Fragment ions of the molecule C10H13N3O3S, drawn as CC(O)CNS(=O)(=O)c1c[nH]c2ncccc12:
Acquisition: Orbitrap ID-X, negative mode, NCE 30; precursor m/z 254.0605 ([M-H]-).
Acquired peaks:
64.9696;15 HO2S-
91.9805;16 CH2NO2S-
117.0451;100 C7H5N2-
136.0067;40 C3H6NO3S-
179.9992;2 C7H4N2O2S-
254.0600;12 C10H12N3O3S-
